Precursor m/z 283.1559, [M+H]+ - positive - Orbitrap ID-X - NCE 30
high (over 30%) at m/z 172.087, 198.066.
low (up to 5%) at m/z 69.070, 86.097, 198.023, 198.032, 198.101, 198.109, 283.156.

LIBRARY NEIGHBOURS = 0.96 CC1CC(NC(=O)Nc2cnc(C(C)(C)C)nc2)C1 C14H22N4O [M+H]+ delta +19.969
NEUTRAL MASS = 282.1481
FORMULA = C16H18N4O
PRECURSOR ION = C16H19N4O+
SMILES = CC1(NC(=O)Nc2cnc(-c3ccccc3)nc2)CCC1
